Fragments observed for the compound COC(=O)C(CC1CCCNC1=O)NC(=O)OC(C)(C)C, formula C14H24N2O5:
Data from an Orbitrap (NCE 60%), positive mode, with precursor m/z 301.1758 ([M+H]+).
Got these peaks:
Major, above 30% of base peak	81.070, 124.076, 184.097
Moderate, 5-30%	79.054, 82.029, 88.039, 96.044, 96.081, 114.055, 141.102, 152.070, 156.102
